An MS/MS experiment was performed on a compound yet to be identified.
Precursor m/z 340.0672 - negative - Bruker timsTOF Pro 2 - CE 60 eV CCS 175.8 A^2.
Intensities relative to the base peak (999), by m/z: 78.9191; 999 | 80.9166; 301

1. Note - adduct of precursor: [M-H]-
2. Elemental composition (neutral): C14H20BrN3O2
3. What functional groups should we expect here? urea, pyridine, aryl bromide
4. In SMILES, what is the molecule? Cc1ncc(NC(=O)NC2(C)CCCOC2)c(C)c1Br
